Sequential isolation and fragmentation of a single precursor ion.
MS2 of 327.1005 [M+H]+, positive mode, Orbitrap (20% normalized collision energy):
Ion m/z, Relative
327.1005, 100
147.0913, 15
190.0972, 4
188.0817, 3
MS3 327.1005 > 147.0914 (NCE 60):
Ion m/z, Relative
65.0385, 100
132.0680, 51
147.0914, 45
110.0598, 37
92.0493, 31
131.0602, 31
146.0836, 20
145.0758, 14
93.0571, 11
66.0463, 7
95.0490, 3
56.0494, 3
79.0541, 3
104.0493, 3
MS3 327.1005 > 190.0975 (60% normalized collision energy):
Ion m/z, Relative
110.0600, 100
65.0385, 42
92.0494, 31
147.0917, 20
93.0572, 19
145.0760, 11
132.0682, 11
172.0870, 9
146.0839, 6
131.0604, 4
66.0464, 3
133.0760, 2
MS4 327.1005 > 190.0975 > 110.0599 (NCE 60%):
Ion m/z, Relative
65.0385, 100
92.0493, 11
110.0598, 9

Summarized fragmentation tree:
C17H16ClN4O+ -(C8H5ClN2O)-> C9H11N2+
C17H16ClN4O+ -(C7H4ClN)-> C10H12N3O+
Formula: C17H15ClN4O
Smiles: Cc1ccc2nc(C)c(C(=O)NN=Cc3cccc(Cl)c3)n2c1
